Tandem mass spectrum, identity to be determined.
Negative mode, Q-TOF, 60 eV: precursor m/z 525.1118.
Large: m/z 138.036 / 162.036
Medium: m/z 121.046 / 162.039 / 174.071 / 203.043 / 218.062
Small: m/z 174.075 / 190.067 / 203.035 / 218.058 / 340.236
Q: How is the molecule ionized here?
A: [2M-H]-
Q: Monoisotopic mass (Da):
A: 263.0594
Q: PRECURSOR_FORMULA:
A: C26H19F2N2O8-
Q: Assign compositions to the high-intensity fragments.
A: 218.062 C12H9FNO2-; 174.071 C11H9FN-; 138.036 C7H5FNO-
Q: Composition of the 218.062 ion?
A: C12H9FNO2-
Q: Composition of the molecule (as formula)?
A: C13H10FNO4
Q: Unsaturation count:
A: 9
Q: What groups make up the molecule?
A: carboxylic acid; amide; benzene ring; furan; aryl fluoride
Q: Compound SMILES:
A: C(=O)(NCc1ccc(C(=O)O)o1)c1ccc(F)cc1
